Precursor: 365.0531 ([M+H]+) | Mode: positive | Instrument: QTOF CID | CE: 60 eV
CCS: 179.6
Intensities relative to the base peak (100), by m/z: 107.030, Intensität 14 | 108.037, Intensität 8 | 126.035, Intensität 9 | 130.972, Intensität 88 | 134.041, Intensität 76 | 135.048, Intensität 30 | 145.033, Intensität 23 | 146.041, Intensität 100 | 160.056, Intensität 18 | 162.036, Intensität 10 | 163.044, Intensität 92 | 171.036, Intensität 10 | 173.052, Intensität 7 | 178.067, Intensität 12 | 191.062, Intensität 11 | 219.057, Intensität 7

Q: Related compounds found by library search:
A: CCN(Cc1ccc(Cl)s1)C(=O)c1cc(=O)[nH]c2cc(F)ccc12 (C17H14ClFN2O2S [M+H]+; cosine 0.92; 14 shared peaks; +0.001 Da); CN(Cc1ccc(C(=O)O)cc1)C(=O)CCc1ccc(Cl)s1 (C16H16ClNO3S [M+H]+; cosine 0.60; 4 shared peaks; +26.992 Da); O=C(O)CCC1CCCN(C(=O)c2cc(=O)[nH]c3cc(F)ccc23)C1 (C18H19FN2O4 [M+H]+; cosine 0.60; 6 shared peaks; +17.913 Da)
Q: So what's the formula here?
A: C17H14ClFN2O2S
Q: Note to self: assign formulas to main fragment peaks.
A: 191.062 C10H8FN2O+; 162.036 C9H5FNO+; 146.041 C9H5FN+; 134.041 C8H5FN+
Q: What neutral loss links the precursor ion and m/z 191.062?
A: C7H7ClOS
Q: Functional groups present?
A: amide; benzene ring; pyridine; thiophene; aryl fluoride; aryl chloride
Q: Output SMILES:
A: CCN(Cc1ccc(Cl)s1)C(=O)c1cc(=O)[nH]c2ccc(F)cc12
